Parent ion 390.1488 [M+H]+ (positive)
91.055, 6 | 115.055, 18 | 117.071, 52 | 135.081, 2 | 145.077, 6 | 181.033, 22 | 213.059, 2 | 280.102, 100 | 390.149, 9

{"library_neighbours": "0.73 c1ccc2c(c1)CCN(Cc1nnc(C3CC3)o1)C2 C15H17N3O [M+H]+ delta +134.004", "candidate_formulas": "C19H23N3O4S (+1.5 ppm), C14H21ClF5N5 (+2.5 ppm), C24H23NO2S (-8.8 ppm), C14H21ClFN7O3 (+9.5 ppm); 111 CHNOPSFCl formulas within 10 ppm", "formula": "C19H23N3O4S", "precursor_ion": "C19H24N3O4S+", "fragments": "280.102 C14H18NO3S+; 181.033 C9H9O2S+; 117.071 C9H9+; 115.055 C9H7+; 91.055 C7H7+", "name": "3-cyclopropyl-5-[(2R,4S)-1-(2,3-dihydro-1H-indene-5-sulfonyl)-4-methoxypyrrolidin-2-yl]-1,2,4-oxadiazole", "smiles": "c12ccc(S(=O)(=O)N3CC(OC)CC3c3nc(C4CC4)no3)cc1CCC2", "instrument": "Bruker timsTOF Pro 2", "collision_energy": "stepped 20/40/60 eV", "ccs": "189.1"}
